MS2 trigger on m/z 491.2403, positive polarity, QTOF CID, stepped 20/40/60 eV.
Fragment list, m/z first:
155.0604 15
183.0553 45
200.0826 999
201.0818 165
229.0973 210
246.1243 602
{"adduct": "[2M+H]+", "formula": "C13H15N3O2", "precursor_ion": "C26H31N6O4+", "fragments": "246.1243 C13H16N3O2+; 229.0973 C13H13N2O2+; 200.0826 C11H10N3O+; 183.0553 C11H7N2O+", "smiles": "CCOC(=O)c1ccn(-c2cccc(CN)c2)n1"}
